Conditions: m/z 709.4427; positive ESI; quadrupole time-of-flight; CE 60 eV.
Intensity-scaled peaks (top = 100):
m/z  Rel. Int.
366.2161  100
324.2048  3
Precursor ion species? [2M+Na]+
Deduce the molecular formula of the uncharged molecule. C20H29N3O2
Report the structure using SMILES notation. O=C1CC(c2ccccc2)N(CC(=O)NC2CCCCCC2)CCN1
Name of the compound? N-cycloheptyl-2-(5-oxo-7-phenyl-1,4-diazepan-1-yl)acetamide
